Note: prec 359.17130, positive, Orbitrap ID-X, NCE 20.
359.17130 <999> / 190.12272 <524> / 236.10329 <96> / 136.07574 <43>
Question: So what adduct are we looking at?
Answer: [M+H]+
Question: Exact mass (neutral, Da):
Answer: 358.1641
Question: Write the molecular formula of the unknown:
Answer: C18H22N4O4
Question: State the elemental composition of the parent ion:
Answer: C18H23N4O4+
Question: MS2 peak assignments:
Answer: 236.10329 C11H14N3O3+; 190.12272 C12H16NO+; 136.07574 C8H10NO+
Question: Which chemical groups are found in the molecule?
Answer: amide; methoxy; aniline nitrogen; benzene ring; piperidine; pyrimidine
Question: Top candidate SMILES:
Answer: COc1ccccc1N1CCC(NC(=O)c2cn(C)c(=O)[nH]c2=O)CC1
